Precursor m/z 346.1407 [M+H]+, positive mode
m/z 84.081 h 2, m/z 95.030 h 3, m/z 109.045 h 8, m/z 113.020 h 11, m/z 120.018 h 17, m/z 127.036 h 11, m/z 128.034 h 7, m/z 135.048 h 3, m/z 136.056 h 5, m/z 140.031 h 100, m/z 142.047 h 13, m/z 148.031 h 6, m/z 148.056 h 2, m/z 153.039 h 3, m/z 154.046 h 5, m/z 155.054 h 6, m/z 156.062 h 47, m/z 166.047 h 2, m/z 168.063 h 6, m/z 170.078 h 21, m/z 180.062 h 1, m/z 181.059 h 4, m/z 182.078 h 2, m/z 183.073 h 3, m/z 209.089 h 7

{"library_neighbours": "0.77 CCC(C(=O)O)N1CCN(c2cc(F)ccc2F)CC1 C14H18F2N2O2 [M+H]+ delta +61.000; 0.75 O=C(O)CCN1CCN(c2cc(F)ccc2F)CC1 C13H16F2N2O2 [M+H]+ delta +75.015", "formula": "C15H21F2N3O2S", "smiles": "C1CN(c2ccc(F)cc2F)CCC(C)N1S(=O)(=O)N1CCC1", "instrument": "Bruker timsTOF Pro 2", "collision_energy": "60 eV"}
